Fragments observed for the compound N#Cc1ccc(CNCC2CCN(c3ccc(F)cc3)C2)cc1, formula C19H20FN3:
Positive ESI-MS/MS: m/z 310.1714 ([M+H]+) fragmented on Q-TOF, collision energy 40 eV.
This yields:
89.039 6, 95.029 4, 111.048 3, 116.050 100, 122.040 33, 123.048 16, 124.056 29, 136.056 8, 137.063 5, 145.076 8, 148.056 7, 149.063 5, 150.072 29, 162.072 25, 164.086 7, 176.087 52, 177.095 56, 178.103 71
Ion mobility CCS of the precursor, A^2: 173.9
